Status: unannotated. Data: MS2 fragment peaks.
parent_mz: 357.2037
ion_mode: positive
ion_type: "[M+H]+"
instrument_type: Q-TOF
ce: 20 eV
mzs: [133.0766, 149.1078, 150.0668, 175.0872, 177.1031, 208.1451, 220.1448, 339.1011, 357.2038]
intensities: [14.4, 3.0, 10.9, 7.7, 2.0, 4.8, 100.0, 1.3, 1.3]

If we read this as [M+H]+, the neutral should be 357.2037 - 1.0073 = 356.1964 Da.
10 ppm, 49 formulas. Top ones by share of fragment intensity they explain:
C18H24N6O2 +1.0 ppm, 99%
C15H25FN6O3 -2.2 ppm, 99%
C13H25ClN10 +3.4 ppm, 99%
No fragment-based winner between C18H24N6O2 and C13H25ClN10; C18H24N6O2 is assigned (+1.0 ppm, RDBE 10).
Peak-by-peak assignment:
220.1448 C12H18N3O+, loss of C6H7N3O
208.1451 C11H18N3O+, loss of C7H7N3O
175.0872 C10H11N2O+, loss of C8H14N4O
150.0668 C7H8N3O+, loss of C11H17N3O
149.1078 C9H13N2+, loss of C9H12N4O2
133.0766 C8H9N2+, loss of C10H16N4O2
The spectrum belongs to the C18H24N6O2 compound CCN1C(=O)CCC(CNC(=O)c2ccc(C)nn2)C1c1cnn(C)c1.
